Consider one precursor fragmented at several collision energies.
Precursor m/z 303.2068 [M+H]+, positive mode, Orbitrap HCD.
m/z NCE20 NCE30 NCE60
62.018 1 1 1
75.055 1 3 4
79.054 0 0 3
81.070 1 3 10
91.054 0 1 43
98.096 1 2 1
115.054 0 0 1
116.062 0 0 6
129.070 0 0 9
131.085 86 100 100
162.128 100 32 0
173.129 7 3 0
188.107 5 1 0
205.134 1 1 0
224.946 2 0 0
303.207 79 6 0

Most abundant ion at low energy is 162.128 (C11H16N+); at high energy it is 131.085 (C10H11+).
Fragments: 162.128 C11H16N+, 131.085 C10H11+, 91.054 C7H7+
Formula: C18H26N2O2
Smiles: CN(C(=O)NC1CCC(O)CC1)C1CCc2ccccc2C1
